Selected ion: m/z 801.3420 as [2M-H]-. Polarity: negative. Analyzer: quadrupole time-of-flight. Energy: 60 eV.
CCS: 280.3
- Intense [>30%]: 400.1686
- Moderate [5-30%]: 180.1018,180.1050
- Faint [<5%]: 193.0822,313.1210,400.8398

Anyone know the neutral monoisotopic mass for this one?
401.1751
Provide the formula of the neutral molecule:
C21H24FN3O4
Which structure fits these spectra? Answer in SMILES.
c1(C(=O)Nc2ccc(F)c(N3CCCC3=O)c2)[nH]c(C)c(C(=O)OC)c1CCC
Proper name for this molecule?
methyl 5-{[4-fluoro-3-(2-oxopyrrolidin-1-yl)phenyl]carbamoyl}-2-methyl-4-propyl-1H-pyrrole-3-carboxylate
